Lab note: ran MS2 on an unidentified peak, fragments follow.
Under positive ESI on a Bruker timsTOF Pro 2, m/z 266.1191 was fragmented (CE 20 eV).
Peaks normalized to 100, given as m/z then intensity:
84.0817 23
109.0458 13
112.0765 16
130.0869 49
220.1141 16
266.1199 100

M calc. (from [M+H]+): 266.1191 - 1.0073 = 265.1118 Da
17 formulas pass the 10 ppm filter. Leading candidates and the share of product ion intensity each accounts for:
C14H16FNO3 +1.5 ppm, 69%
C8H17FN5O2P +5.4 ppm, 66%
C17H15NO2 +5.8 ppm, 55%
Coverage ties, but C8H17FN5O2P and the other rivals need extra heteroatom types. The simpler C14H16FNO3 is right (+1.5 ppm; RDBE 7).
How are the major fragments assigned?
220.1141 C13H15FNO+, loss of formic acid (or H2O + CO) (CH2O2)
130.0869 C6H12NO2+, loss of C8H5FO
112.0765 C6H10NO+, loss of C8H7FO2
109.0458 C7H6F+, loss of C7H11NO3; fluorobenzyl
84.0817 C5H10N+, loss of C9H7FO3
Cleavage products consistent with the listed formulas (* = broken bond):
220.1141 *C1(C)CCN(C(=O)Cc2cccc(F)c2)C1
130.0869 *N1CCC(C)(C(=O)O)C1
109.0458 *Cc1cccc(F)c1
84.0817 *N1CCC(*)(C)C1
The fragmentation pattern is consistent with CC1(C(=O)O)CCN(C(=O)Cc2cccc(F)c2)C1, formula C14H16FNO3.
